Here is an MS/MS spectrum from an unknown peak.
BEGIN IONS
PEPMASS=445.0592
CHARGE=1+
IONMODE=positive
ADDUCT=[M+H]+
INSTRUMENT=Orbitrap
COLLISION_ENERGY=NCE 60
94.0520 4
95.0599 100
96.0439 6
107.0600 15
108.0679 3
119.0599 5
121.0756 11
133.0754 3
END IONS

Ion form [M+H]+; neutral M computed as 445.0592 - 1.0073 = 444.0519.
200 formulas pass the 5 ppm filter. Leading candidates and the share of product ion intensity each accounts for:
C19H10F2N4O7 +0.4 ppm, 100%
C14H16N6O7S2 -0.6 ppm, 100%
C25H8F4N2O2 -0.6 ppm, 100%
C17H15F3N4O3S2 -4.2 ppm, 100%
Coverage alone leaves C17H15F3N4O3S2 and C19H10F2N4O7 tied. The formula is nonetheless C17H15F3N4O3S2 (-4.2 ppm, RDBE 11).
Taking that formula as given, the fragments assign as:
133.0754 C8H9N2+, loss of C9H7F3N2O3S2
121.0756 C7H9N2+, loss of C10H7F3N2O3S2
119.0599 C7H7N2+, loss of C10H9F3N2O3S2
108.0679 C6H8N2+, loss of C11H8F3N2O3S2
107.0600 C6H7N2+, loss of C11H9F3N2O3S2
95.0599 C5H7N2+, loss of C12H9F3N2O3S2
94.0520 C5H6N2+, loss of C12H10F3N2O3S2
Portions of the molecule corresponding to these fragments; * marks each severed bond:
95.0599 *N(*)c1ccccn1
94.0520 *N(*)c1ccccn1
Confirmed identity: 1-(PYRIDIN-2-YL)-4-({5-[5-(TRIFLUOROMETHYL)-1,2-OXAZOL-3-YL]THIOPHEN-2-YL}SULFONYL)PIPERAZINE, C17H15F3N4O3S2, O=S(=O)(c1ccc(-c2cc(C(F)(F)F)on2)s1)N1CCN(c2ccccn2)CC1
